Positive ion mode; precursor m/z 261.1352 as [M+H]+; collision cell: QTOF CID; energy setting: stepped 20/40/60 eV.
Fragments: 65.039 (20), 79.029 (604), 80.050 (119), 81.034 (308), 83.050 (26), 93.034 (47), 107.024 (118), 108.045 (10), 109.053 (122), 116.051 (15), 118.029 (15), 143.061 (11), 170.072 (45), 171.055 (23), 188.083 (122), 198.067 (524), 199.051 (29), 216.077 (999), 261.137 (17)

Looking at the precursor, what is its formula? C13H17N4O2+
Formula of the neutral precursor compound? C13H16N4O2
Note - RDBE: 8
Compound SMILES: c1(C(=O)NCC(c2ccco2)N(C)C)cnccn1
